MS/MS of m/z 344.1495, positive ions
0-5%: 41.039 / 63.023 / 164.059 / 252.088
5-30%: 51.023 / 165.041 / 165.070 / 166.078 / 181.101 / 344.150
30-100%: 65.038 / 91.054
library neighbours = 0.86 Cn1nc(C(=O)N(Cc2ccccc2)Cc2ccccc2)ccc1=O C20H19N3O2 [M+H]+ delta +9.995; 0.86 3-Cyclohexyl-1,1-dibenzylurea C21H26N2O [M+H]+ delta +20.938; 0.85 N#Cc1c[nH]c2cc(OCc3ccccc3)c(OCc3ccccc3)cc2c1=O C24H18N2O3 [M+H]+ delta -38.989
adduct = [M+H]+
candidate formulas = C13H27Cl2N3O3 (-2.1 ppm), C20H17N5O (-3.2 ppm), C9H22FN7O4S (-4.6 ppm); 25 CHNOPSFCl formulas within 5 ppm
formula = C20H17N5O
diagnostic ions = 91.054 = benzyl/tropylium
smiles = n12cccnc1nc(C(=O)N(Cc1ccccc1)Cc1ccccc1)n2
instrument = Orbitrap ID-X, MSn scans merged into one pseudo-MS2
collision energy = merged NCE 20/30/40/60
